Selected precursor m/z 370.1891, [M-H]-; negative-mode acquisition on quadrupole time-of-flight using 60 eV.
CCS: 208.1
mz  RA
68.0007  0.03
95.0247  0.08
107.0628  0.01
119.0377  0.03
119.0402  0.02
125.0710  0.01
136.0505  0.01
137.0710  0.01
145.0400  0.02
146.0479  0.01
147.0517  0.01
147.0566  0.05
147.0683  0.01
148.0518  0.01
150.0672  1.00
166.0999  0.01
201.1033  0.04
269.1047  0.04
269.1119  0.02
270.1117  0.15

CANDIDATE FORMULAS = C19H25N5O3 (+1.7 ppm), C11H29N7O5S (+3.5 ppm), C14H34ClN5S2 (+5.3 ppm), C18H29NO7 (+5.3 ppm), C12H30N5O6P (+8.1 ppm); 50 CHNOPSFCl formulas within 10 ppm
FORMULA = C19H25N5O3
FRAGMENTS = 269.1047 C14H13N4O2-, 201.1033 C12H13N2O-, 150.0672 C7H8N3O-, 147.0566 C8H7N2O-, 95.0247 C4H3N2O-
SMILES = Cc1noc(C2CCN(C(=O)c3ccc(NC(=O)NC(C)C)cc3)CC2)n1
